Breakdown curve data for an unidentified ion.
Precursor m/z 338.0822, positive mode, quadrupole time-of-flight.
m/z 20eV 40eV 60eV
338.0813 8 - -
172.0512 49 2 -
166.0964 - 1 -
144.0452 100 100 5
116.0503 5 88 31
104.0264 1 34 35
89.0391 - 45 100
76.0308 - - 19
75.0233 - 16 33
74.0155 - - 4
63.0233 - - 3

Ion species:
[M+H]+
Empirical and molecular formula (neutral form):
C15H11N7OS
Canonical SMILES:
O=C(Nc1nnc(-c2cccs2)[nH]1)c1ccc(-n2ccnn2)cc1
